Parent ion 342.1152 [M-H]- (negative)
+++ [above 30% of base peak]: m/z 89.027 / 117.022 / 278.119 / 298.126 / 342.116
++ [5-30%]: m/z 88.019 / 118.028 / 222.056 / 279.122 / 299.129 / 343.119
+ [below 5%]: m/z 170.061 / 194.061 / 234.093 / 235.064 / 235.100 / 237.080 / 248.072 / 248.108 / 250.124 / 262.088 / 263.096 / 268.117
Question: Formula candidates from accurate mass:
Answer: C19H18FNO4 (+1.4 ppm), C13H19FN5O3P (+4.4 ppm), C20H19F2NS (+5.4 ppm), C13H23ClFNO6 (+7.8 ppm), C13H27Cl2N3OS (-7.9 ppm); 66 CHNOPSFCl formulas within 10 ppm
Question: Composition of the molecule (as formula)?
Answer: C19H18FNO4
Question: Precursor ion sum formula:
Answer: C19H17FNO4-
Question: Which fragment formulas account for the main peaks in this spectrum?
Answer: 298.126 C18H17FNO2-, 278.119 C18H16NO2-, 263.096 C17H13NO2-, 237.080 C15H11NO2-, 117.022 C7H3NO-
Question: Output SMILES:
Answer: COc1ccc(C(NC(=O)c2ccc(C(=O)O)cc2F)C2CC2)cc1
Question: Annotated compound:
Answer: 4-{[cyclopropyl(4-methoxyphenyl)methyl]carbamoyl}-3-fluorobenzoic acid
Question: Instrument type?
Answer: Bruker timsTOF Pro 2
Question: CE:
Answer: stepped 20/40/60 eV
Question: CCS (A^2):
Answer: 196.3
